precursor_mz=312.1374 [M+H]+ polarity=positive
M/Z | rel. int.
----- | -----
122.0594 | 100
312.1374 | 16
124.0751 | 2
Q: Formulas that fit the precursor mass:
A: C14H21N3O3S (-0.8 ppm), C12H23FNO5P (+1.1 ppm), C22H17NO (-2.9 ppm); 17 CHNOPSFCl formulas within 5 ppm
Q: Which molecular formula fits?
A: C14H21N3O3S
Q: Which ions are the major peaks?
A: 122.0594 C7H8NO+
Q: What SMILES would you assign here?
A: O=S(=O)(C1CC1)N1CCN(Cc2ccc(OC)nc2)CC1
Q: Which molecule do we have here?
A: 1-(CYCLOPROPANESULFONYL)-4-[(6-METHOXYPYRIDIN-3-YL)METHYL]PIPERAZINE
Q: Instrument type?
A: Orbitrap ID-X
Q: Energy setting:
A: NCE 15%
